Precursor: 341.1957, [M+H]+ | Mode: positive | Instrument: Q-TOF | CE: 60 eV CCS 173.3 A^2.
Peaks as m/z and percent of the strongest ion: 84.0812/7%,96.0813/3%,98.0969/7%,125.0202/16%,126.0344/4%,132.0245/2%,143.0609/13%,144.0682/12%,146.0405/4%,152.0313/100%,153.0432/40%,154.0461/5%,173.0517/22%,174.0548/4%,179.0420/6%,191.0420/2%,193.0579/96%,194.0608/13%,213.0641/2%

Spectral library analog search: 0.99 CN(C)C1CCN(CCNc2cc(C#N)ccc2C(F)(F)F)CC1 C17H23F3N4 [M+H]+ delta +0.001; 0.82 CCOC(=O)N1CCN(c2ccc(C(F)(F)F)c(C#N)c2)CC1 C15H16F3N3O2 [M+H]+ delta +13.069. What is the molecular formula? C17H23F3N4. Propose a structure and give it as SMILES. CN(C)C1CCN(CCNc2ccc(C(F)(F)F)c(C#N)c2)CC1.
